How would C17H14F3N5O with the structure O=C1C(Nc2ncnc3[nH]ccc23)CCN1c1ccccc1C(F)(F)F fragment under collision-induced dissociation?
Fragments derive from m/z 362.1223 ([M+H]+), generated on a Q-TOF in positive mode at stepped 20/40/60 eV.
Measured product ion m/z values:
medium, 5-30%: 118.041, 127.036, 134.072, 154.047, 174.053, 302.104. large, 30-100%: 161.083, 362.123.
